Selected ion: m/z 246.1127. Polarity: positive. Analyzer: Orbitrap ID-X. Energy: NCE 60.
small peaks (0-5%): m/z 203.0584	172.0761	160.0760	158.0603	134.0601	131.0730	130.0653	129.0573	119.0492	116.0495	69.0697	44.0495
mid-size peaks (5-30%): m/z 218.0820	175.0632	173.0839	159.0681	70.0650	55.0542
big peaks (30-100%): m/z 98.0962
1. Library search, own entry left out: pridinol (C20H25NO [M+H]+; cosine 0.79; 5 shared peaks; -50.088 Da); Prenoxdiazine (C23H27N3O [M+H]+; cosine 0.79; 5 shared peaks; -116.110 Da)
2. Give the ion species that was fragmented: [M]+
3. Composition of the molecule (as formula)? C14H16NO3+
4. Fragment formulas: 218.0820 C12H12NO3+, 175.0632 C10H9NO2+, 173.0839 C11H11NO+, 172.0761 C11H10NO+, 159.0681 C10H9NO+
5. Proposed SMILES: CCOC(=O)C[n+]1cccc2cc(OC)ccc21
6. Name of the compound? 1-(2-ethoxy-2-oxoethyl)-6-methoxyquinolinium
